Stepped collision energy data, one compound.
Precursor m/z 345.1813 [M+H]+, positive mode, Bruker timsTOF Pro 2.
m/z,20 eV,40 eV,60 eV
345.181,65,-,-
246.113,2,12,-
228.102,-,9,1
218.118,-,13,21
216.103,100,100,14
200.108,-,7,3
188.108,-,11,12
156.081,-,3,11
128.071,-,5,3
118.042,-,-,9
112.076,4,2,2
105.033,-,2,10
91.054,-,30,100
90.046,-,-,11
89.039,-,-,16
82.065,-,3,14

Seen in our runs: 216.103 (C13H14NO2+) tops the low-energy scan, 91.054 (C7H7+) tops the high-energy scan.
{"fragments": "246.113 C14H16NO3+; 218.118 C13H16NO2+; 216.103 C13H14NO2+; 188.108 C12H14NO+; 156.081 C11H10N+; 91.054 C7H7+; 90.046 C7H6+; 89.039 C7H5+", "formula": "C19H24N2O4", "smiles": "O=C(O)C1CCN(C(=O)c2ccc(CN3CCCCC3=O)cc2)CC1", "name": "1-{4-[(2-oxopiperidin-1-yl)methyl]benzoyl}piperidine-4-carboxylic acid"}
